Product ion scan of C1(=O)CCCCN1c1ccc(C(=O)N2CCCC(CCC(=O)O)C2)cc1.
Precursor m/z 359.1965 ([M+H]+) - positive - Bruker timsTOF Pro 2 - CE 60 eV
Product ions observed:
{82.065|22 = C5H8N+; 93.034|13 = C6H5O+; 121.029|100; 158.060|13 = C10H8NO+; 174.092|17 = C11H12NO+; 202.087|82 = C12H12NO2+}
Ion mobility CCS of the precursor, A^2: 183.6
